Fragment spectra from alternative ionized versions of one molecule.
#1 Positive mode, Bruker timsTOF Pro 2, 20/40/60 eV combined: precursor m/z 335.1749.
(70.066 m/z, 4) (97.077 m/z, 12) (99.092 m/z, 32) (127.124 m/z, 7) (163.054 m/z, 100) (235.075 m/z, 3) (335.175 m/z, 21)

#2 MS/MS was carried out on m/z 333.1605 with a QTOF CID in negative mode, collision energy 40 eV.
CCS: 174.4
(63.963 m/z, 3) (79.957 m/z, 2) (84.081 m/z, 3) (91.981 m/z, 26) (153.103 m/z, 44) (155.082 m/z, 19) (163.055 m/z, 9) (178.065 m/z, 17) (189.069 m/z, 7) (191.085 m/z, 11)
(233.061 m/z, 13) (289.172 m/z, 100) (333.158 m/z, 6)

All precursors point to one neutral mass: 334.1676 from 335.1749 as [M+H]+; 334.1678 from 333.1605 as [M-H]-.
What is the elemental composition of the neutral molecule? C13H26N4O4S
What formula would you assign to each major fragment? from the [M+H]+ precursor, 235.075 C8H15N2O4S+, 127.124 C7H15N2+, 99.092 C5H11N2+, 97.077 C5H9N2+, 70.066 C4H8N+
Structural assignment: CCC(C(=O)O)N1CCN(S(=O)(=O)N2CCN(C)CC2)CC1
Chemical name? 2-{4-[(4-methylpiperazin-1-yl)sulfonyl]piperazin-1-yl}butanoic acid
